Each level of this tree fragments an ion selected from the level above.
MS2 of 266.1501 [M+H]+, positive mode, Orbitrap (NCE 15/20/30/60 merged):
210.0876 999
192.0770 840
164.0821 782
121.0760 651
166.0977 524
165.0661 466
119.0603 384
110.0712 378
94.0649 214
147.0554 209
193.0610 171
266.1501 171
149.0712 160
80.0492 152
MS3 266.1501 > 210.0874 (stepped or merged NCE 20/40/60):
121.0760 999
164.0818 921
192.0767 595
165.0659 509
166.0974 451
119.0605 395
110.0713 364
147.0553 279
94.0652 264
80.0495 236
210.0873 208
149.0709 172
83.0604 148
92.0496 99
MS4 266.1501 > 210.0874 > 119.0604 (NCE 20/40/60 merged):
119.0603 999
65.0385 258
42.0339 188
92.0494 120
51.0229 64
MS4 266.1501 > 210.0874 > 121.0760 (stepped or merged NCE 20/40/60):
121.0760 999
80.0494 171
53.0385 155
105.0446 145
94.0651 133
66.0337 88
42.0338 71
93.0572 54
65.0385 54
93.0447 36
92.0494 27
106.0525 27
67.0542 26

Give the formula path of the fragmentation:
C13H20N3O3+ -(C4H8)-> C9H12N3O3+ -(C2H5NO3)-> C7H7N2+
C13H20N3O3+ -(C4H8)-> C9H12N3O3+ -(C2H3NO3)-> C7H9N2+
1. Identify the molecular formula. C13H19N3O3
2. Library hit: 1-tert-butyl-2-(1-methyl-1H-pyrazol-4-yl)-5-oxopyrrolidine-3-carboxylic acid
3. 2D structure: Cn1cc(C2C(C(=O)O)CC(=O)N2C(C)(C)C)cn1
